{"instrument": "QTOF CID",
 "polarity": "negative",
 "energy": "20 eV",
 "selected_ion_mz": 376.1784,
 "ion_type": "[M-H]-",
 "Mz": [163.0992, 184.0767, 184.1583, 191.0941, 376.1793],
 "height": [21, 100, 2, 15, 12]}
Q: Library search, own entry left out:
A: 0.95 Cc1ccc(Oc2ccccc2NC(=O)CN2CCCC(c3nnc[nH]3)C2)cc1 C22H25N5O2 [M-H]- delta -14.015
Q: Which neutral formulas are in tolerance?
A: C16H26F3N5S (-1.1 ppm), C21H23N5O2 (+1.3 ppm), C11H29F2N7OS2 (+3.6 ppm); 60 CHNOPSFCl formulas within 10 ppm
Q: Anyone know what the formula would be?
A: C21H23N5O2
Q: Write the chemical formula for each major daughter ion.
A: 191.0941 C9H11N4O-; 184.0767 C12H10NO-; 163.0992 C8H11N4-
Q: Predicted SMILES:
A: O=C(CN1CCCC(c2nnc[nH]2)C1)Nc1ccccc1Oc1ccccc1
